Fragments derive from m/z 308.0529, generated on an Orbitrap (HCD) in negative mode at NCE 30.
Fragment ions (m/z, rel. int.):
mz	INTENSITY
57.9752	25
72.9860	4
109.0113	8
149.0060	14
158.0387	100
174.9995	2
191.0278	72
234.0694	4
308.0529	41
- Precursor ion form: [M-H]-
- What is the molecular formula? C13H15N3O2S2
- Propose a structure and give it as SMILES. c1(SCC(=O)Nc2nnc(COCC)s2)ccccc1
